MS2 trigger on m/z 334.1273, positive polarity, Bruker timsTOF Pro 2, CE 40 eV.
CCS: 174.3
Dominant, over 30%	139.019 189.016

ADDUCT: [M+H]+
NEUTRAL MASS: 333.1188
FORMULA: C15H18F3NO4
SMILES: COCC1(O)CCN(C(=O)c2ccc(OC(F)F)cc2F)CC1
